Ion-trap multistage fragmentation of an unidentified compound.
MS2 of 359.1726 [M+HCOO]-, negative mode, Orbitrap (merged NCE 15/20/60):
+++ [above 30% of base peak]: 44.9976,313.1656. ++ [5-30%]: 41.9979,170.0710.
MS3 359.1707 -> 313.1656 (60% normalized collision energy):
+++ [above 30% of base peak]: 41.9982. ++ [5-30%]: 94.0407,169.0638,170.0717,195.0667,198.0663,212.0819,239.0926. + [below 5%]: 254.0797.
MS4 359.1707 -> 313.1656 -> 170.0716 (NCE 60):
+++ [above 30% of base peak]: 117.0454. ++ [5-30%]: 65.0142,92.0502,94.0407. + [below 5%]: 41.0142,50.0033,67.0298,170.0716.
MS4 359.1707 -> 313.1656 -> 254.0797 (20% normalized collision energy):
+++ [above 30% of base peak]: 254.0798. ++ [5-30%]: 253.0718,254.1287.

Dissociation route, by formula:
C18H23N4O4- -(CH2O2)-> C17H21N4O2- -(C7H13NO2)-> C10H8N3-
formula: C17H22N4O2
smiles: CCC(C)C(CO)NC(=O)c1cccc(Nc2ncccn2)c1
